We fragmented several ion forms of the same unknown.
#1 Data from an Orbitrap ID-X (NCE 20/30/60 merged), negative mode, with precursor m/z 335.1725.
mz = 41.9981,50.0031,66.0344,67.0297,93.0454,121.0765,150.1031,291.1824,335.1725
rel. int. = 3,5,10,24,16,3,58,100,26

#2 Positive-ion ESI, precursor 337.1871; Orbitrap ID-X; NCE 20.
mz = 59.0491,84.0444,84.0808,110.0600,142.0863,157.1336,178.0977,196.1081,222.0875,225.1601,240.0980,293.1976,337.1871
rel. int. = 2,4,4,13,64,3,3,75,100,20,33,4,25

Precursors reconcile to 336.1798 from 335.1725 as [M-H]-, 336.1798 from 337.1871 as [M+H]+.
Question: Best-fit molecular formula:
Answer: C16H24N4O4
Question: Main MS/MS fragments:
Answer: from the [M-H]- precursor, 291.1824 C15H23N4O2-; 150.1031 C8H12N3-; 93.0454 C5H5N2-; 67.0297 C3H3N2-; 66.0344 C4H4N-
Question: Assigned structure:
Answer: C1C(C)OC(C)CN1C(=O)N1CCC(n2ccc(C(=O)O)n2)CC1
Question: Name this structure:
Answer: 1-{1-[(2R,6S)-2,6-dimethylmorpholine-4-carbonyl]piperidin-4-yl}-1H-pyrazole-3-carboxylic acid
